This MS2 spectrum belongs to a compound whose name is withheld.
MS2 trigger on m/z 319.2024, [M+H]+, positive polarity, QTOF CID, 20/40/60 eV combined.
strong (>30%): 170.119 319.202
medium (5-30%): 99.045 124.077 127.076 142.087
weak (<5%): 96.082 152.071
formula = C18H26N2O3
smiles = CCOC(=O)C1CCCN(CC(=O)Nc2cc(C)cc(C)c2)C1
